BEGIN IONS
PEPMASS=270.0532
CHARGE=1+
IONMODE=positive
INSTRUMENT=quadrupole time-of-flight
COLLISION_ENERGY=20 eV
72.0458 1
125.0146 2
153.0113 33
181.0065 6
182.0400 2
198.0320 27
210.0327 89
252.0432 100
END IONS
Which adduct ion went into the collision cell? [M+H]+
Deduce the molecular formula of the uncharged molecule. C12H12ClNO4
Name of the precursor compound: 3-[(5-chloro-2,3-dihydro-1-benzofuran-2-yl)formamido]propanoic acid
What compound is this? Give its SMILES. O=C(O)CCNC(=O)C1Cc2cc(Cl)ccc2O1
